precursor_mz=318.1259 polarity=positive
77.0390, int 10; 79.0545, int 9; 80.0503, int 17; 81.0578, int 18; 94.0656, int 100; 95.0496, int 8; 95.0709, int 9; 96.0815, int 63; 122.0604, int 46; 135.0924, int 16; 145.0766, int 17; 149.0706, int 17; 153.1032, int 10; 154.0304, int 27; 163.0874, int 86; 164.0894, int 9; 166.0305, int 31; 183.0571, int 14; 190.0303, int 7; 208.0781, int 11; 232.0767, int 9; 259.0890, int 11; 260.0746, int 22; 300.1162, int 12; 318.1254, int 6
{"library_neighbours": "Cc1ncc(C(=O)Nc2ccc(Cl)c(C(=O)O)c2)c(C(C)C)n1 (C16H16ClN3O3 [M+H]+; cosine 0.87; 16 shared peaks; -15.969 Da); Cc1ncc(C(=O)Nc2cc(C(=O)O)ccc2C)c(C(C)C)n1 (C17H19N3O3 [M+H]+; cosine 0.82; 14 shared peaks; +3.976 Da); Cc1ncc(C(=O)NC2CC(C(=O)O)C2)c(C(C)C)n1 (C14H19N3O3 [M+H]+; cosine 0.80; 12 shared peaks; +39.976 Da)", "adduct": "[M+H]+", "neutral_mass": "317.1176", "formula": "C16H16FN3O3", "smiles": "Cc1ncc(C(=O)Nc2cc(C(=O)O)ccc2F)c(C(C)C)n1", "instrument": "Bruker timsTOF Pro 2", "collision_energy": "40 eV", "ccs": "174.7"}
